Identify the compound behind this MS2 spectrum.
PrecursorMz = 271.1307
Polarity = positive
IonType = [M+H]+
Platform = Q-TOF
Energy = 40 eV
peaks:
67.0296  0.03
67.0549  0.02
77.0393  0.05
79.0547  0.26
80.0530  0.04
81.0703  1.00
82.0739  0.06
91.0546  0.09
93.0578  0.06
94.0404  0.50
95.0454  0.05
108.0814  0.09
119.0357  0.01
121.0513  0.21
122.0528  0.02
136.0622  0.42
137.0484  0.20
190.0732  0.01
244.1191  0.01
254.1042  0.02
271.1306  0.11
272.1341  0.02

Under [M+H]+, neutral M equals 271.1307 - 1.0073 = 270.1234 Da.
formula_candidates=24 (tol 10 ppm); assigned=C13H14N6O; error=+1.9 ppm; rdbe=10
Fragment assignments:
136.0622 C5H6N5+, loss of C8H9NO
121.0513 C5H5N4+, loss of C8H10N2O
108.0814 C7H10N+, loss of C6H5N5O
94.0404 C4H4N3+, loss of C9H11N3O
93.0578 C6H7N+, loss of C7H8N5O
91.0546 C7H7+, loss of C6H8N6O
81.0703 C6H9+, loss of C7H6N6O
79.0547 C6H7+, loss of C7H8N6O
77.0393 C6H5+, loss of C7H10N6O
Here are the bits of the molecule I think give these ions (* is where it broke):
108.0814 *C1(C#N)CCCCC1
94.0404 *c1nccc(N)n1
81.0703 *C1(*)CCCCC1
79.0547 *C1(*)CCCCC1
Identity: 1-[3-(4-aminopyrimidin-2-yl)-1,2,4-oxadiazol-5-yl]cyclohexane-1-carbonitrile, C13H14N6O, structure N#CC1(c2nc(-c3nccc(N)n3)no2)CCCCC1.
